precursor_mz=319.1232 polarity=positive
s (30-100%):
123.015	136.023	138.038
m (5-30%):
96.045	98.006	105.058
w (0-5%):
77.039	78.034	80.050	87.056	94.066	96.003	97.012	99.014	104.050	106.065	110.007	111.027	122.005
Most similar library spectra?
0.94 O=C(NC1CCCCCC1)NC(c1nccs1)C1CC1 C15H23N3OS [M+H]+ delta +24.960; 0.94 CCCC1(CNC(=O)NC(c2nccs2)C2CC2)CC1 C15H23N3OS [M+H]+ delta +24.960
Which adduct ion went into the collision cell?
[M+H]+
Formulas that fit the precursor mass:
C13H25Cl2FO3 (-1.7 ppm), C15H18N4O2S (+2.8 ppm), C20H15FN2O (-2.9 ppm), C8H21ClFN6O2P (+7.3 ppm); 58 CHNOPSFCl formulas within 10 ppm
Formula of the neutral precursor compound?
C15H18N4O2S
Parent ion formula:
C15H19N4O2S+
Fragment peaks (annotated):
138.038 C7H8NS+, 136.023 C7H6NS+, 123.015 C6H5NS+, 105.058 C7H7N+, 98.006 C4H4NS+
Translate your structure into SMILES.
c1(C(NC(=O)NCCOc2cccnc2)C2CC2)nccs1
Instrument:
Bruker timsTOF Pro 2
CE:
60 eV
CCS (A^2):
167.2
